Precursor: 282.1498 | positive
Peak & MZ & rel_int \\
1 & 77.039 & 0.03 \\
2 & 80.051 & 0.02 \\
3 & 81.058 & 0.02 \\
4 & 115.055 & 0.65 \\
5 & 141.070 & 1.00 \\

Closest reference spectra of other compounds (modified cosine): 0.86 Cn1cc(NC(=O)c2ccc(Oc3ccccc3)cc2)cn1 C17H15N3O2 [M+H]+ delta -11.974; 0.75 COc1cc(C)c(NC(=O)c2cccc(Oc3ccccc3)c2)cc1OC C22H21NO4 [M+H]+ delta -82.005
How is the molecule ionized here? [M+H-H2O]+
Which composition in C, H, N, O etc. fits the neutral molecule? C18H21NO3
Q: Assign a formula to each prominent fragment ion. 141.070 C11H9+, 77.039 C6H5+
What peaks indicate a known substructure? 77.039 = phenyl
Structure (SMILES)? O=C(Cc1cccc2ccccc12)NCC1(O)CCOCC1
Molecule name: N-[(4-hydroxyoxan-4-yl)methyl]-2-(naphthalen-1-yl)acetamide
Which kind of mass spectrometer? Bruker timsTOF Pro 2
CE: 60 eV
Collision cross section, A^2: 170.6
